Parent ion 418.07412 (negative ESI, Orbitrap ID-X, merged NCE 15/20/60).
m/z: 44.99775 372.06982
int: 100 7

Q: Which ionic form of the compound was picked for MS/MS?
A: [M+HCOO]-
Q: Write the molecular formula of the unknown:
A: C19H17Cl2N3O
Q: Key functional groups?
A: lactam, benzene ring, imidazole, aryl chloride
Q: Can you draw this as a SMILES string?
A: CN1CC(c2nc3ccccc3n2Cc2ccc(Cl)c(Cl)c2)CC1=O
